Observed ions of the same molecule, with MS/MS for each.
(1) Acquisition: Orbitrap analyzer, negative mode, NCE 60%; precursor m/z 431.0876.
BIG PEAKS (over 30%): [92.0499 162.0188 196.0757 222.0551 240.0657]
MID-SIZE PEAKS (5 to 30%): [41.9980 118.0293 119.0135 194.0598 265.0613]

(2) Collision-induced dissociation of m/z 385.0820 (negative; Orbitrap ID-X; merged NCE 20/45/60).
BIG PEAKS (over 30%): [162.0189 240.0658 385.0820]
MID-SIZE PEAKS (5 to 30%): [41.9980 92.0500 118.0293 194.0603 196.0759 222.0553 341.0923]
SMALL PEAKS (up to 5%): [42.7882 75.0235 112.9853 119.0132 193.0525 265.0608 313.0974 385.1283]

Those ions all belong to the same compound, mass 386.0894 from 431.0876 as [M+HCOO]-; 386.0893 from 385.0820 as [M-H]-.
Q: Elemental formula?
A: C22H14N2O5
Q: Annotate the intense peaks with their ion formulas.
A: from the [M+HCOO]- precursor, 240.0657 C14H10NO3-; 222.0551 C14H8NO2-; 196.0757 C13H10NO-; 162.0188 C8H4NO3-; 92.0499 C6H6N-
Q: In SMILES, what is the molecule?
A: O=C(O)c1cccc(NC(=O)c2ccc3c(c2)C(=O)N(c2ccccc2)C3=O)c1
